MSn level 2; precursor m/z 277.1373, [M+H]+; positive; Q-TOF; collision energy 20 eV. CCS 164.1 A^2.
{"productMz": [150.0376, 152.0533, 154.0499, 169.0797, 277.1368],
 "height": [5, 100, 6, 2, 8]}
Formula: C15H20N2OS
Smiles: Cc1csc(C(NC(=O)CC2C=CCC2)C2CC2)n1
